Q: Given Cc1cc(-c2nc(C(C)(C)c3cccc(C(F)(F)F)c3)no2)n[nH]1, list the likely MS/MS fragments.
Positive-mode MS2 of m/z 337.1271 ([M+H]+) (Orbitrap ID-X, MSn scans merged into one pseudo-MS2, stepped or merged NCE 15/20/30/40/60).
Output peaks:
[83.0291 (8%), 89.0385 (5%), 99.0228 (4%), 109.0396 (10%), 109.0448 (55%), 139.0354 (4%), 145.0258 (24%), 147.0352 (4%), 151.0613 (7%), 159.0415 (100%), 172.0369 (22%), 187.0729 (77%), 212.0682 (45%), 229.0949 (4%), 337.1266 (23%)]
